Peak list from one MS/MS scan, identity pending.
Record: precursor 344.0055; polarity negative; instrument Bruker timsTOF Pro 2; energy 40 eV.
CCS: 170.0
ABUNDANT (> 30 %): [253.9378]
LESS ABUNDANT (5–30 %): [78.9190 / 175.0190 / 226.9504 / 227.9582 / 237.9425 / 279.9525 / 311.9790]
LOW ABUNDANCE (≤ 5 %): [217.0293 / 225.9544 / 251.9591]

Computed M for [M-H]-: 344.0055 + 1.0073 = 345.0128
Elemental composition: C12H13BrFN3O3, +1.0 ppm, RDBE 7.
MS2 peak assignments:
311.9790 C11H8BrFN3O2-, loss of methanol (CH4O)
279.9525 C10H4BrFN3O-, loss of C2H8O2
253.9378 C8H2BrFN3O-, loss of C4H10O2
251.9591 C9H4BrFN3-, loss of C3H8O3
237.9425 C8H2BrFN3-, loss of C4H10O3
227.9582 C7H4BrFN3-, loss of C5H8O3
78.9190 Br-, loss of C12H12FN3O3; bromide
Answer: C12H13BrFN3O3, COCC(OC)C(=O)Nc1nc2cc(Br)c(F)cc2[nH]1
